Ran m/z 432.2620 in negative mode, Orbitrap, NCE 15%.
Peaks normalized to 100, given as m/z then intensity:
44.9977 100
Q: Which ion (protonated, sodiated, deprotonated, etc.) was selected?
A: [M+HCOO]-
Q: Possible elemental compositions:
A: C12H35FN9O2P (+0.7 ppm), C21H33N5O2 (+1.0 ppm), C18H34FN5O3 (-2.0 ppm), C19H38N3O3P (-3.3 ppm), C16H33F4N5O (+4.3 ppm); 13 CHNOPSFCl formulas within 5 ppm
Q: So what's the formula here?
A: C21H33N5O2
Q: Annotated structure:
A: Cc1nc(CN2CCC(CNC(=O)c3cn(C)nc3C(C)(C)C)CC2)oc1C
